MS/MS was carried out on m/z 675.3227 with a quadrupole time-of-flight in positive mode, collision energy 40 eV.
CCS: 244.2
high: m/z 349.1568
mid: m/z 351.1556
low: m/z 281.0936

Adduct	[2M+Na]+
Formula	C16H26N2O3S
